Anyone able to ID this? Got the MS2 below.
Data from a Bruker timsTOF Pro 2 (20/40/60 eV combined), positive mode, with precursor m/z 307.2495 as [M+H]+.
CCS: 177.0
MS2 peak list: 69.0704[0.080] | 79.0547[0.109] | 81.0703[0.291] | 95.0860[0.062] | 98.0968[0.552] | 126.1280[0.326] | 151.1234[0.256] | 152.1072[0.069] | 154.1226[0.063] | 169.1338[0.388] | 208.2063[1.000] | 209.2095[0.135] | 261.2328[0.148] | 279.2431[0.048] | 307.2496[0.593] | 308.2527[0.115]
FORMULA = C17H30N4O
SMILES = CC(C)=CCCC(C)NC1CCCCC1n1cc(CO)nn1
